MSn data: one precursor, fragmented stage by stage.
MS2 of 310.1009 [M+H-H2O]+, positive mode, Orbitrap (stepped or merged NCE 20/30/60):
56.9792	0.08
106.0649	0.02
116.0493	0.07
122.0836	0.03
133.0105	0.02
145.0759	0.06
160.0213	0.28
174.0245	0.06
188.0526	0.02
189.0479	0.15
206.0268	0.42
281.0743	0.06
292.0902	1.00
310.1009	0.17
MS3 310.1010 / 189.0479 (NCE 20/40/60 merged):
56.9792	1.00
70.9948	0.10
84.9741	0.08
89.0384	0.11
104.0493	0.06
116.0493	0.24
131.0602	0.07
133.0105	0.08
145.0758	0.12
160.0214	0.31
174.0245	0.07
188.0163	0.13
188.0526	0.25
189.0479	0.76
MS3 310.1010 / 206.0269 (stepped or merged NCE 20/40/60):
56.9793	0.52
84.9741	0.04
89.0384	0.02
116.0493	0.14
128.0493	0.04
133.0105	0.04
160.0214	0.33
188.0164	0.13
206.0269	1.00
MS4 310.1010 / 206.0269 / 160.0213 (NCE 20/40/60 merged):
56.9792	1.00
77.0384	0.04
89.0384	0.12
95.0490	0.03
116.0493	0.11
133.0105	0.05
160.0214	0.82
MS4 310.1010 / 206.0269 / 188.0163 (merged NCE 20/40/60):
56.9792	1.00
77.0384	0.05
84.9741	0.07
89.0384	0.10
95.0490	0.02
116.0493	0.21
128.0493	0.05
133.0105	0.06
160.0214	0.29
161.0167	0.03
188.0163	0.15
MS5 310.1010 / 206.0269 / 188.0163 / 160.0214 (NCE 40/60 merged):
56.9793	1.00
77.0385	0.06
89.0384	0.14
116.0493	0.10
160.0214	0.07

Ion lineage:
C17H16N3OS+, minus C7H7NO gives C10H9N2S+
Formula: C17H17N3O2S
Smiles: Cn1cccc1C(O)CNC(=O)c1csc(-c2ccccc2)n1
